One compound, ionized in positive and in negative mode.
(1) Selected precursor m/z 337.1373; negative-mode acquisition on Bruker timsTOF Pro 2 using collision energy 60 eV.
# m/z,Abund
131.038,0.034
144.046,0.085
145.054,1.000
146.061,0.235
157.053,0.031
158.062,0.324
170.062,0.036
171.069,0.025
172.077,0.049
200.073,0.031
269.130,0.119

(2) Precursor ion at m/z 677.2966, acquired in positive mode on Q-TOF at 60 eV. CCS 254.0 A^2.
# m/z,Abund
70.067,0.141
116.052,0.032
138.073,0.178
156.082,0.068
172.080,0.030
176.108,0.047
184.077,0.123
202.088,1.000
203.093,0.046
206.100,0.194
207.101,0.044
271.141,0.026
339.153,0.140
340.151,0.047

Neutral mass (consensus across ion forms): 338.1446 from 337.1373 as [M-H]-, 338.1447 from 677.2966 as [2M+H]+
What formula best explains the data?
C17H20F2N2O3
Write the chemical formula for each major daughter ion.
from the [2M+H]+ precursor, 206.100 C9H14F2NO2+; 184.077 C9H11FNO2+; 156.082 C8H11FNO+; 138.073 C5H10F2NO+; 70.067 C4H8N+
Resolved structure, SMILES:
O=C1Cc2cc(CCCC(=O)N3CCC(OC(F)F)C3)ccc2N1
